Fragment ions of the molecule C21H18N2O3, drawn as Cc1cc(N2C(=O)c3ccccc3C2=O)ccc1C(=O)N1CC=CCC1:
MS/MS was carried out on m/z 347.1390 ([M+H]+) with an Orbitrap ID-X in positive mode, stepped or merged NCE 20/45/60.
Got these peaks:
67.054 100 C5H7+
110.060 19 C6H8NO+
130.029 27 C8H4NO+
180.081 15 C13H10N+
208.076 16 C14H10NO+
236.071 58 C15H10NO2+
264.066 100 C16H10NO3+
347.138 94 C21H19N2O3+
